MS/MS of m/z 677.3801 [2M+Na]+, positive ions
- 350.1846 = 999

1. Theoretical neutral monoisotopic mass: 327.1947
2. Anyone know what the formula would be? C19H25N3O2
3. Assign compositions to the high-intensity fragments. 350.1846 C19H25N3NaO2+
4. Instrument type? Bruker timsTOF Pro 2
5. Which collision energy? 40 eV
6. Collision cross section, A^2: 265.1
